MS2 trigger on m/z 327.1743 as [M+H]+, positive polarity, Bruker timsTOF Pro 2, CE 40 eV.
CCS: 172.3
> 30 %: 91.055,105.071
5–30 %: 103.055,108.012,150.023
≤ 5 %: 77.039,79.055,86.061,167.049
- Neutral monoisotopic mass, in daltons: 326.1664
- Suggest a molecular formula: C16H26N2O3S
- Which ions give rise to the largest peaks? 150.023 C4H8NO3S+, 105.071 C8H9+, 91.055 C7H7+
- Class-specific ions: 91.055 = benzyl/tropylium, 77.039 = phenyl
- Structural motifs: amide; sulfonamide; benzene ring
- Structure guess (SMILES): O=S(=O)(CC(=O)NC(Cc1ccccc1)C(C)(C)C)N(C)C
